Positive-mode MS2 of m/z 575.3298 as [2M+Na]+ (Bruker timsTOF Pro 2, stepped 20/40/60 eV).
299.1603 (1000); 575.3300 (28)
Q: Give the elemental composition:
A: C13H20N6O
Q: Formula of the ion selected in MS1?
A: C26H40N12NaO2+
